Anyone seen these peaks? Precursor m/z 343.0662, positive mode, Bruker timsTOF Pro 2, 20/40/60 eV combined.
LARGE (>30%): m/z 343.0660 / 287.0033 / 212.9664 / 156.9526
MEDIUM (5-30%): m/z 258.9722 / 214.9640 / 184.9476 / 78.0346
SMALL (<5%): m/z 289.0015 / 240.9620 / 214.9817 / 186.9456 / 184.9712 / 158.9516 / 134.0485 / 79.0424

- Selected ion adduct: [M+H]+
- Anyone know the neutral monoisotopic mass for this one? 342.0579
- Which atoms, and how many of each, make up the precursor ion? C14H20BrN2O3+
- Which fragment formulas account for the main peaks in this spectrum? 287.0033 C10H12BrN2O3+; 258.9722 C8H8BrN2O3+; 212.9664 C7H6BrN2O+; 184.9712 C6H6BrN2+; 184.9476 C6H4BrNO+; 156.9526 C5H4BrN+; 79.0424 C5H5N+; 78.0346 C5H4N+
- Assign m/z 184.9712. C6H6BrN2+
- Which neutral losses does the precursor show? C4H8 (butene) to 287.0033
- Molecular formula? C14H19BrN2O3
- Hydrogen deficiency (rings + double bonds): 6
- What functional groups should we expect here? ester, amide, pyridine, aryl bromide
- Top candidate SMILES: CCOC(=O)CN(C(=O)c1ccncc1Br)C(C)(C)C
